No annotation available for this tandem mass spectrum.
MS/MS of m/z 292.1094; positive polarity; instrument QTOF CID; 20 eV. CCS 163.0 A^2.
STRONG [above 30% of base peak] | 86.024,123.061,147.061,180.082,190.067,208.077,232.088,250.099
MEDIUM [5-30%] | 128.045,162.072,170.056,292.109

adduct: [M+H]+
formula: C14H14FN3O3
smiles: N1(C(=O)c2noc(C)n2)CC(O)CC1c1cccc(F)c1
